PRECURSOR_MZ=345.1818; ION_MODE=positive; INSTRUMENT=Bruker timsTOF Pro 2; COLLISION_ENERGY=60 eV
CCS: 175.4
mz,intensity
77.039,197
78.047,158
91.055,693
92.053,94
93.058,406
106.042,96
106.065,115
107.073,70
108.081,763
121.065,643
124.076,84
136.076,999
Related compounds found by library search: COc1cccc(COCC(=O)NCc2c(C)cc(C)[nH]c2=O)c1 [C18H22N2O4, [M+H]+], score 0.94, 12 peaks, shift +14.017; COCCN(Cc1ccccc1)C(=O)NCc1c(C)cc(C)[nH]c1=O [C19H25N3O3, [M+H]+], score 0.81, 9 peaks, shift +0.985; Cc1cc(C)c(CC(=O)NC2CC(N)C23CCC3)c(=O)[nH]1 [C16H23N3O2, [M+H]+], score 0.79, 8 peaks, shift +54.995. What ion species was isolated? [M+H]+. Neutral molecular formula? C19H24N2O4. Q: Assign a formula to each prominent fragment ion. 136.076 C8H10NO+; 121.065 C8H9O+; 108.081 C7H10N+; 93.058 C6H7N+; 91.055 C7H7+. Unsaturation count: 9. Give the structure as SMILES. COc1cccc(COC(C)C(=O)NCc2c(C)cc(C)[nH]c2=O)c1.
